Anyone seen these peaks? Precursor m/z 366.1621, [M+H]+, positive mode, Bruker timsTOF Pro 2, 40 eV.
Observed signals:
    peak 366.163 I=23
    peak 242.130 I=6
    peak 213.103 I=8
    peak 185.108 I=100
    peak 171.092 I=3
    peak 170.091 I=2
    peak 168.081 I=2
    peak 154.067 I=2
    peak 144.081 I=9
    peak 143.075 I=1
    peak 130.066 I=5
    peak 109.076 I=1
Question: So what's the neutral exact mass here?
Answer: 365.1540
Question: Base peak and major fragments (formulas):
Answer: 213.103 C13H13N2O+, 130.066 C9H8N+
Question: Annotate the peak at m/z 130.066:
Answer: C9H8N+
Question: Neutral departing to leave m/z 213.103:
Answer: C8H8FNO
Question: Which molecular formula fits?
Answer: C21H20FN3O2
Question: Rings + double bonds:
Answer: 13
Question: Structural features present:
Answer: amide; benzene ring; pyrazole; aryl fluoride
Question: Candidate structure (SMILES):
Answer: Cc1nn(-c2ccccc2)c(C)c1CC(=O)N1CCOc2ccc(F)cc21
